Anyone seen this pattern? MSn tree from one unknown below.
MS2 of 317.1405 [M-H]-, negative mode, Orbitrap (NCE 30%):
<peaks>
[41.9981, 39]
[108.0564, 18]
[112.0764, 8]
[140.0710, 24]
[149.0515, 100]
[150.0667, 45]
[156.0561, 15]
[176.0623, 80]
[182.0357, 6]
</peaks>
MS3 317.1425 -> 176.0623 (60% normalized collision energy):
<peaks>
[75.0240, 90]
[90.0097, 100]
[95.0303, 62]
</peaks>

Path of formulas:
C16H18FN4O2- -(C7H11NO2)-> C9H7FN3-
{"formula": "C16H19FN4O2", "smiles": "O=C(Nc1cnn(-c2ccccc2F)c1)NC1CCC(O)CC1"}
